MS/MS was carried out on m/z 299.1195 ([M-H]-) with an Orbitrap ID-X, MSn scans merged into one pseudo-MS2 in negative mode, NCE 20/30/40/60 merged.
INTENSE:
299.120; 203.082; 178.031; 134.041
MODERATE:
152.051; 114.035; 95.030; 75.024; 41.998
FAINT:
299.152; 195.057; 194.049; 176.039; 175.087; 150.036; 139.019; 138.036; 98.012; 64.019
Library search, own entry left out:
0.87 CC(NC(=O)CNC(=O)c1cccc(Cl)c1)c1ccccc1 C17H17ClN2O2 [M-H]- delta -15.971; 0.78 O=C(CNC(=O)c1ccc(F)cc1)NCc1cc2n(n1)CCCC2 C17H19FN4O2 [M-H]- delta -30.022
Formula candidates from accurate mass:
C17H17FN2O2 (-2.1 ppm), C12H17F5N2O (+2.2 ppm), C8H19F2N6O2P (-2.5 ppm), C9H19ClF2N6O (-3.1 ppm), C18H21O2P (-3.8 ppm); 19 CHNOPSFCl formulas within 5 ppm
Q: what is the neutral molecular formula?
C17H17FN2O2
Parent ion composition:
C17H16FN2O2-
What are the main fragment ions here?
203.082 C11H11N2O2-, 178.031 C9H5FNO2-, 134.041 C8H5FN-
What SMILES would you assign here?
c1cccc(C(C)NC(=O)CNC(=O)c2cccc(F)c2)c1
